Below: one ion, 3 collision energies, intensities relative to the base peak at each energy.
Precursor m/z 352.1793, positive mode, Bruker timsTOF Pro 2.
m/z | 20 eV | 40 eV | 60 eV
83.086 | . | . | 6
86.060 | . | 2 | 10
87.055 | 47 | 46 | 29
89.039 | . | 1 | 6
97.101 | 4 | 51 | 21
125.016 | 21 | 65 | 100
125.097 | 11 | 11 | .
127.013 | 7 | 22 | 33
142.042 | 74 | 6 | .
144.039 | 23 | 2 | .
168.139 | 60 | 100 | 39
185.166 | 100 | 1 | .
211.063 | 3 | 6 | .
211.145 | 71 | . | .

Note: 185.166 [C10H21N2O+] is the top peak at low CE, replaced by 125.016 [C7H6Cl+] once the energy is high.
- Precursor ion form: [M+H]+
- Determine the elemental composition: C18H26ClN3O2
- Can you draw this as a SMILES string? O=C(CC1CCCCC1)NCCNC(=O)NCc1ccccc1Cl
- Which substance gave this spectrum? N-[2-({[(2-chlorophenyl)methyl]carbamoyl}amino)ethyl]-2-cyclohexylacetamide
